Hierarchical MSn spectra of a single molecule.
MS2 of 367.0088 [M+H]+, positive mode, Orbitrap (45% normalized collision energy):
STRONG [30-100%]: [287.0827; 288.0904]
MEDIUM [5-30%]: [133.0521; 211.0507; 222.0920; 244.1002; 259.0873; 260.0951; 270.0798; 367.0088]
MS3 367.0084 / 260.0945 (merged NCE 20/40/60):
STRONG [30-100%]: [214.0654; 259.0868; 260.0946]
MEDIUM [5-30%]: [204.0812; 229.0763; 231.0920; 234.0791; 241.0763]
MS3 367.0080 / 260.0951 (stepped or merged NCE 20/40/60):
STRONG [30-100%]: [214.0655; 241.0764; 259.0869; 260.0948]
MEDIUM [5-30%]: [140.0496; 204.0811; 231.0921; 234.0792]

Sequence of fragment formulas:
C18H12BrN2O2+, minus CBrO gives C17H12N2O+
C18H12BrN2O2+, minus CBrO gives C17H12N2O+
- Assigned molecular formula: C18H11BrN2O2
- Predicted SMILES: c1(-c2cc(-c3ccccc3)c(C#N)c(=O)[nH]2)cc(Br)ccc1O
- Substance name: TCS PIM-1 1
